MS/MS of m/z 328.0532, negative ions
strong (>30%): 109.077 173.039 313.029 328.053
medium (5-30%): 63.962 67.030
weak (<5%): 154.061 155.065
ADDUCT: [M-H]-
FORMULA: C13H16ClN3O3S
SMILES: COc1ccc(NS(=O)(=O)c2cn(C(C)C)cn2)cc1Cl
INSTRUMENT: Orbitrap ID-X
COLLISION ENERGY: NCE 20/30/60 merged
